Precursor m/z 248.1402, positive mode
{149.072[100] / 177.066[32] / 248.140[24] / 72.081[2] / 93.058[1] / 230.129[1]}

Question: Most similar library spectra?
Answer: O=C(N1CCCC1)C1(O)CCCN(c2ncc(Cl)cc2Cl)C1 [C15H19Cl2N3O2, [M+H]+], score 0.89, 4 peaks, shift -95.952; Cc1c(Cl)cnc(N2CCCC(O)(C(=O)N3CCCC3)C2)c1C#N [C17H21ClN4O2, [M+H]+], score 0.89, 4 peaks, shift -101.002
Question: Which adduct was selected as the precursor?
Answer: [M+H]+
Question: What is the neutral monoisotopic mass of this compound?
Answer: 247.1321
Question: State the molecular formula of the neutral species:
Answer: C13H17N3O2
Question: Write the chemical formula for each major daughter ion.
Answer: 177.066 C9H9N2O2+, 149.072 C8H9N2O+
Question: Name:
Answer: 2-methyl-N-[2-oxo-2-(pyrrolidin-1-yl)ethyl]pyridine-4-carboxamide
Question: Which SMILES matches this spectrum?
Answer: Cc1cc(C(=O)NCC(=O)N2CCCC2)ccn1
Question: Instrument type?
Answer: Bruker timsTOF Pro 2
Question: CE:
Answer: 20 eV
Question: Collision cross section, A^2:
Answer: 165.5
